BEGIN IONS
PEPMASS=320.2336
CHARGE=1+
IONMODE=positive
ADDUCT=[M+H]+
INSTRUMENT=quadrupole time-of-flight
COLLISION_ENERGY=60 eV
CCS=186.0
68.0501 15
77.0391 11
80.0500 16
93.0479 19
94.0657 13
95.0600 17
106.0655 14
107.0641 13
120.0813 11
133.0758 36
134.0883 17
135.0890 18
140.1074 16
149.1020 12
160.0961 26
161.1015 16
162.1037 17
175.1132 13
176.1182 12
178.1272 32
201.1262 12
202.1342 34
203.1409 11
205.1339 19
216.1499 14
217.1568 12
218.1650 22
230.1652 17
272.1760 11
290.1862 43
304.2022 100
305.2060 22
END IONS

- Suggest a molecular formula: C18H29N3O2
- What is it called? 2-tert-butyl-4-(methoxymethyl)-6-[3-(oxolan-3-yl)pyrrolidin-1-yl]pyrimidine
- Structure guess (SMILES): COCc1cc(N2CCC(C3CCOC3)C2)nc(C(C)(C)C)n1
